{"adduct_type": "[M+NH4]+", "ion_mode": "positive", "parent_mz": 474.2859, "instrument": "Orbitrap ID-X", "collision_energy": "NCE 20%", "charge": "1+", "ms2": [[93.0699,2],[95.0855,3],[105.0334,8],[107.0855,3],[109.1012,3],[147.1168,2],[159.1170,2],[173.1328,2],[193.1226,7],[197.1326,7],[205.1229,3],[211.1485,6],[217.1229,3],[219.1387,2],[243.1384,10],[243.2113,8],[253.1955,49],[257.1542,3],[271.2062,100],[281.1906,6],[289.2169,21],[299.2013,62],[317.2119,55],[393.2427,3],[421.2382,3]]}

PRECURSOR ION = C27H40NO6+
FORMULA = C27H36O6
GROUPS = carboxylic acid, ester, alcohol, benzene ring
SMILES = C=C1C(O)C(OC(=O)c2ccccc2)C2C(C)(C(=O)O)CCCC2(C)C1CCC(C)=CCO
